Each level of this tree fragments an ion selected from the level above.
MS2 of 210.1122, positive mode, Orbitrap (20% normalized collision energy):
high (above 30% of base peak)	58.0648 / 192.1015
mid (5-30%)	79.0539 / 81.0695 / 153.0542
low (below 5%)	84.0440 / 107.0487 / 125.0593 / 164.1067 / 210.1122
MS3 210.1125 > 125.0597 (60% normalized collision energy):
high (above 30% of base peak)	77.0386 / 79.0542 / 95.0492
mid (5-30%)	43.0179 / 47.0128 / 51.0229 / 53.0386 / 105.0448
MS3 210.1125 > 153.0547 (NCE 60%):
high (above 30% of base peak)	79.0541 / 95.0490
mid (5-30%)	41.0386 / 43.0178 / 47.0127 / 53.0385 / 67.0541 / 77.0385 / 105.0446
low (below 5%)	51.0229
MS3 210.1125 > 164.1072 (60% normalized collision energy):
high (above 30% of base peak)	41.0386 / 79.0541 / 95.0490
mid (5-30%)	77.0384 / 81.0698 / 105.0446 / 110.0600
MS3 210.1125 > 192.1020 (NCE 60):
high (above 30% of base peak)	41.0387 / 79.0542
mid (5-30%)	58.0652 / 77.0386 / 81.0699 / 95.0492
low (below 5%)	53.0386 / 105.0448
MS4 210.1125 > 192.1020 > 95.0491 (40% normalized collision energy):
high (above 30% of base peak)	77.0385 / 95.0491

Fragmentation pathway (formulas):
C11H16NO3+ -(C4H7NO)-> C7H9O2+
C11H16NO3+ -(C3H7N)-> C8H9O3+
C11H16NO3+ -(CH2O2)-> C10H14NO+
C11H16NO3+ -(H2O)-> C11H14NO2+ -(C5H7NO)-> C6H7O+
Adduct: [M+H]+
Formula: C11H15NO3
Smiles: O=C(O)C1CC=CCC1C(=O)NC1CC1
Name: 6-(cyclopropylcarbamoyl)cyclohex-3-ene-1-carboxylic Acid
